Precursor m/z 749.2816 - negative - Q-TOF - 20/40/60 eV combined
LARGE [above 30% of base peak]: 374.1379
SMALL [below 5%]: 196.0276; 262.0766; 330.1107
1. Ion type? [2M-H]-
2. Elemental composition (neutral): C18H22ClN5O2
3. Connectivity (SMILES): CC1Cc2c(C(=O)N3CCN(c4ccc(Cl)cn4)CC3)n[nH]c2C(C)O1
